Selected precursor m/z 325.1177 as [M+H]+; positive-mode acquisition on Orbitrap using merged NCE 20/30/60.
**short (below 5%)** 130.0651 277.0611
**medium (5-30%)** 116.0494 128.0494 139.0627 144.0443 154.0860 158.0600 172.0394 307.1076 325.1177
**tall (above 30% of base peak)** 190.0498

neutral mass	324.1110
candidate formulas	C18H16N2O4 (-1.8 ppm), C18H22ClFS (-3.3 ppm), C13H19F3N2O2S (-4.7 ppm); 32 CHNOPSFCl formulas within 5 ppm
formula	C18H16N2O4
fragments	307.1076 C18H15N2O3+; 172.0394 C10H6NO2+; 154.0860 C8H12NO2+; 144.0443 C9H6NO+; 116.0494 C8H6N+
groups	amide, methoxy, benzene ring, pyridine
smiles	COc1ccc(NC(=O)c2c[nH]c3ccccc3c2=O)c(OC)c1
name	N-(2,4-dimethoxyphenyl)-4-hydroxyquinoline-3-carboxamide
